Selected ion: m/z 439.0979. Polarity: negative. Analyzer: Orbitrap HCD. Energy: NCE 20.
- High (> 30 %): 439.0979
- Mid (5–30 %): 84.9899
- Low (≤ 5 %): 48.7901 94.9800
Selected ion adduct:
[M-H]-
Suggest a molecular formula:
C17H23F3N2O4S2
Formula, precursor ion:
C17H22F3N2O4S2-
Functional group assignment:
tertiary amine; sulfonamide; thioether; benzene ring; trifluoromethyl
Suggested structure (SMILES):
O=S(=O)(NCC1(N2CCSCC2)CCOCC1)c1ccccc1OC(F)(F)F
